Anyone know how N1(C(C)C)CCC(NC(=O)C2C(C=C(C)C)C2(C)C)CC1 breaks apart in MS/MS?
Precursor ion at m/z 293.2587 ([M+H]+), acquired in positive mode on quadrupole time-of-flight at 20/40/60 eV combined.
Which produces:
[
77.0386 (3)
79.0542 (9)
81.0698 (33)
84.0807 (4)
93.0699 (4)
95.0856 (8)
109.0650 (5)
123.1171 (34)
126.1280 (14)
143.1546 (9)
151.1124 (16)
293.2591 (100)
]
CCS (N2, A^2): 180.0
